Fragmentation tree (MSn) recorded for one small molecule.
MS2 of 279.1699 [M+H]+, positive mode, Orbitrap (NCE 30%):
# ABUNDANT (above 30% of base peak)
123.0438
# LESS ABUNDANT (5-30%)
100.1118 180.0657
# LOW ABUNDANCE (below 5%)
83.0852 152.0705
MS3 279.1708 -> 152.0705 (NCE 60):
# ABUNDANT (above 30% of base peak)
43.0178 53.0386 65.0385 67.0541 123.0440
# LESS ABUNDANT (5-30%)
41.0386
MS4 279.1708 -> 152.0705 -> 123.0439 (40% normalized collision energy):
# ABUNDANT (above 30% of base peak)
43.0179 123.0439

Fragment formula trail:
C15H23N2O3+ -(C7H13NO)-> C8H10NO2+ -(CH3N)-> C7H7O2+
formula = C15H22N2O3
smiles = Cc1coc(C)c1C(=O)NCC(=O)NC1CCCCC1
name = N-cyclohexyl-2-[(2,4-dimethylfuran-3-yl)formamido]acetamide
